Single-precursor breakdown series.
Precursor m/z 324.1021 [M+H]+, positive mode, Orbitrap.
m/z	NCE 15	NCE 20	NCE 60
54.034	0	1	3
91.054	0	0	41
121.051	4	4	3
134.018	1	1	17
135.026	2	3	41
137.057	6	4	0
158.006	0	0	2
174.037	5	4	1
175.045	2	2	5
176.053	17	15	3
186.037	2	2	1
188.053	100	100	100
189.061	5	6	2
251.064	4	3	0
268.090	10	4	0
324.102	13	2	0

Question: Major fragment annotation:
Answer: 188.053 C11H10NS+, 176.053 C10H10NS+
Question: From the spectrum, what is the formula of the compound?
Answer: C15H13N7S
Question: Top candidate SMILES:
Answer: c1ccc(-c2csc(CCNc3ccc4nnnn4n3)n2)cc1
Question: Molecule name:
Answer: N-[2-(4-phenyl-1,3-thiazol-2-yl)ethyl]tetraazolo[1,5-b]pyridazin-6-amine
